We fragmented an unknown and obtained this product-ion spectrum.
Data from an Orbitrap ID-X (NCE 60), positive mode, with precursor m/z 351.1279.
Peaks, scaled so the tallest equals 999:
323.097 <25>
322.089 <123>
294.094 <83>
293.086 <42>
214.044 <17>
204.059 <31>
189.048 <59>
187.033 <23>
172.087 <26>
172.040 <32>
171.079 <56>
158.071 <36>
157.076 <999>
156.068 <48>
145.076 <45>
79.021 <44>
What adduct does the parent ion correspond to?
[M+H]+
Composition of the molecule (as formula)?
C19H18N4OS
Best-matching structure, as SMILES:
CCOc1ccc(Nc2nc(-c3c(C)nc4ccccn34)cs2)cc1
